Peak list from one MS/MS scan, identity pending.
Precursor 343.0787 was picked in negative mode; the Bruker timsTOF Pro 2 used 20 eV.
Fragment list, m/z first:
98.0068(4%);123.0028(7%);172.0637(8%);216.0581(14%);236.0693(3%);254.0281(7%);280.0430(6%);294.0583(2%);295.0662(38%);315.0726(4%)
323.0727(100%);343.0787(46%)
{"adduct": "[M-H]-", "formula": "C15H13FN6OS", "smiles": "c1(NC(=O)c2cnc(C)s2)cc(-n2nnnc2C2CC2)ccc1F"}
